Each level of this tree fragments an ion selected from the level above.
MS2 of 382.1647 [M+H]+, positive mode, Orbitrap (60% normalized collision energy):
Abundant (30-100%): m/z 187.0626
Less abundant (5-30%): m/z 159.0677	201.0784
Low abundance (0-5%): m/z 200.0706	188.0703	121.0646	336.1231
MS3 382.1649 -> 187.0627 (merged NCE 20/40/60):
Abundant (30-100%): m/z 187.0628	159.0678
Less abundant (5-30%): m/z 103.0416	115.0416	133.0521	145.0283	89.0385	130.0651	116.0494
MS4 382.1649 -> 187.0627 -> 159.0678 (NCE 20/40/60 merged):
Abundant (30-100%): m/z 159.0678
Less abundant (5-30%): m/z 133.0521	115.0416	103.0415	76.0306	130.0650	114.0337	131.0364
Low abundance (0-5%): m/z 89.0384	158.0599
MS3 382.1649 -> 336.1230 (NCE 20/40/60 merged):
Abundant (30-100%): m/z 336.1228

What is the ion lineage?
C22H24NO5+ -(C11H15O3)-> C11H9NO2+ -(CO)-> C10H9NO+
C22H24NO5+ -(C2H6O)-> C20H18NO4+
Formula:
C22H23NO5
Best-matching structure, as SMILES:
CCOCCn1ccc2c(OCC(=O)c3ccc(OC)cc3)cccc2c1=O
